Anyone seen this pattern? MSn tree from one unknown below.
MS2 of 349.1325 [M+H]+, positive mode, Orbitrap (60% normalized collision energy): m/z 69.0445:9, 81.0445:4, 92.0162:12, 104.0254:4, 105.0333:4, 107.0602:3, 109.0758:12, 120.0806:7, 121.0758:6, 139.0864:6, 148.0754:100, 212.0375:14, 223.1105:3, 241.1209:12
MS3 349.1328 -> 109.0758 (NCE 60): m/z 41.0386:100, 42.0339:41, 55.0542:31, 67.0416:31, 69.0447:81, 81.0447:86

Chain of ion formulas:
C16H21N4O3S+ -(C10H12N2O3S)-> C6H9N2+
formula	C16H20N4O3S
name	4-{3-[(1H-imidazol-1-yl)methyl]azetidine-1-carbonyl}-N,N-dimethylbenzene-1-sulfonamide
smiles	CN(C)S(=O)(=O)c1ccc(C(=O)N2CC(Cn3ccnc3)C2)cc1
